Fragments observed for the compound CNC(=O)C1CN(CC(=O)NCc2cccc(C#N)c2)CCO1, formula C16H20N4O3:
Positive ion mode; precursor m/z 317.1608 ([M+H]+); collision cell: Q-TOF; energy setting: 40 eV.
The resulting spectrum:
(86.061, 27) (96.045, 5) (98.061, 57) (100.076, 7) (114.056, 29) (116.071, 3) (126.056, 3) (157.098, 100)
Ion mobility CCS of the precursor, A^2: 177.3
